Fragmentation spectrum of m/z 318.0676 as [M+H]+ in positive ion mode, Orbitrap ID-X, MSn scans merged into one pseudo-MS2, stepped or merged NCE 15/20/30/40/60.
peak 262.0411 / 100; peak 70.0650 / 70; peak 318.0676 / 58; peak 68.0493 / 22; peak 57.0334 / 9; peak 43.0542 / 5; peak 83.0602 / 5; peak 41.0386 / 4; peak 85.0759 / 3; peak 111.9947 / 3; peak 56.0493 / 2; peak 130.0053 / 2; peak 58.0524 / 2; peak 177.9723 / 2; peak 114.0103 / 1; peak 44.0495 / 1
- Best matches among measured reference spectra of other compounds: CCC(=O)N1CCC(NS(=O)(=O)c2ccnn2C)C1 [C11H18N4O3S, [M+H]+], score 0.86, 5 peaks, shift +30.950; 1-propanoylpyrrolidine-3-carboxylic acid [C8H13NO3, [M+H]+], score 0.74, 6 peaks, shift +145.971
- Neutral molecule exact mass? 317.0601
- What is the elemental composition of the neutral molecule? C12H16ClN3O3S
- Any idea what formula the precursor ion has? C12H17ClN3O3S+
- What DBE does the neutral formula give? 6
- Does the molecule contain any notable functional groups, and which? amide, sulfonamide, pyridine, pyrrolidine, aryl chloride
- Please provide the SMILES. CCC(=O)N1CCC(NS(=O)(=O)c2cncc(Cl)c2)C1
